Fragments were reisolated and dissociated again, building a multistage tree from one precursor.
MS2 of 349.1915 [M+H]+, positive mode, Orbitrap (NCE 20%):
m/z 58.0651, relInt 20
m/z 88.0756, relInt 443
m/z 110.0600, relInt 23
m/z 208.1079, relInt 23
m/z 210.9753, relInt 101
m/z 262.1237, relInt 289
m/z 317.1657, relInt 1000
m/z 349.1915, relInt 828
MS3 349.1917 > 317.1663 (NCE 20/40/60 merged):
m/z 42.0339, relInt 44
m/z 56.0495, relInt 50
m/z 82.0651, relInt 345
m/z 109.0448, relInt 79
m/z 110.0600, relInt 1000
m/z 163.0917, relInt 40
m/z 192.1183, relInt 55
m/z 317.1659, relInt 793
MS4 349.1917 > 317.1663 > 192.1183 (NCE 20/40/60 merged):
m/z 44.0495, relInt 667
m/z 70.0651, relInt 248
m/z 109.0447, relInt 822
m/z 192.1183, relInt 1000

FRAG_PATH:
C19H26FN2O3+ -(CH4O)-> C18H22FN2O2+ -(C6H7NO2)-> C12H15FN+
Anyone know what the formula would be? C19H25FN2O3
Identify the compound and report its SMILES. COCCN1CC(C(=O)N2CCCC2Cc2cccc(F)c2)CC1=O
